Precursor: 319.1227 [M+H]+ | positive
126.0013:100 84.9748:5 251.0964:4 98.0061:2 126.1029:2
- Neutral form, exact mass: 318.1150
- Which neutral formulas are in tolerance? C10H21F2N2O5P (-0.6 ppm), C15H18N4O2S (+1.2 ppm), C12H24F2O3S2 (+6.1 ppm), C14H20ClF5 (-6.1 ppm); 58 CHNOPSFCl formulas within 10 ppm
- What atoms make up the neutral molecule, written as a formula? C15H18N4O2S
- Peak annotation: 251.0964 C11H15N4OS+; 126.0013 C5H4NOS+
- Number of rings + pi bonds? 9
- Annotated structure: c1(C2CCCN(C(=O)c3csnc3C)C2)noc(C2CC2)n1
- Substance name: 3-(5-cyclopropyl-1,2,4-oxadiazol-3-yl)-1-(3-methyl-1,2-thiazole-4-carbonyl)piperidine
- Instrument: Bruker timsTOF Pro 2
- Collision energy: 40 eV
- CCS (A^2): 171.2
